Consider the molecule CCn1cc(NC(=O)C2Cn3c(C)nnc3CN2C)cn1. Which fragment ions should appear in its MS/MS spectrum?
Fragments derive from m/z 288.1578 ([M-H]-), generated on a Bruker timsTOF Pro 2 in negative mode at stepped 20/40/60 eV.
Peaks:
95.049 (I=312)  107.036 (I=193)[C4H3N4-]  123.068 (I=460)[C5H7N4-]  137.083 (I=117)[C6H9N4-]  151.099 (I=151)[C7H11N4-]  165.078 (I=135)[C7H9N4O-]  193.110 (I=71)[C9H13N4O-]  288.159 (I=999)[C13H18N7O-]
CCS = 174.6
